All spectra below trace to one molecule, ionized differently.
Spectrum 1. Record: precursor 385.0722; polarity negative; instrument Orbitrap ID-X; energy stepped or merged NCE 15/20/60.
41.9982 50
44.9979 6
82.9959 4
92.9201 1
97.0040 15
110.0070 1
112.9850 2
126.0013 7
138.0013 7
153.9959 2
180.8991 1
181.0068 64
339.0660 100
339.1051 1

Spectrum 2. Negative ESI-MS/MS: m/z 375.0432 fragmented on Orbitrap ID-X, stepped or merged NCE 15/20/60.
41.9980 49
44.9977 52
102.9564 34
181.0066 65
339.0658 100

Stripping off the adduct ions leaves 340.0740 from 385.0722 as [M+HCOO]-, 340.0738 from 375.0432 as [M+Cl]-.
1. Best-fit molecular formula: C15H12N6O2S
2. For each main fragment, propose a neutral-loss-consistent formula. from the [M+HCOO]- precursor, 339.0660 C15H11N6O2S-, 138.0013 C6H4NOS-, 126.0013 C5H4NOS-, 82.9959 C4H3S-, 41.9982 CNO-
3. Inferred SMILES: Cn1nnc2ccc(-c3noc(CNC(=O)c4cccs4)n3)cc21
